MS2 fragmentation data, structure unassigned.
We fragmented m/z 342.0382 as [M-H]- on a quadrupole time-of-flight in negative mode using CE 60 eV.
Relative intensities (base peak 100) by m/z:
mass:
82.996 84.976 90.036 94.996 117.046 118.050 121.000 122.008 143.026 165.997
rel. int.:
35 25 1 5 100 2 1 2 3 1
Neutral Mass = 343.0449
Fragments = 143.026 C8H3N2O-; 117.046 C7H5N2-; 94.996 C5H3S-; 84.976 C3HOS-; 82.996 C4H3S-
Formula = C16H13N3O2S2
Rdbe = 12
Smiles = N#Cc1ccc(NC(=O)C2CSCN2C(=O)c2cccs2)cc1
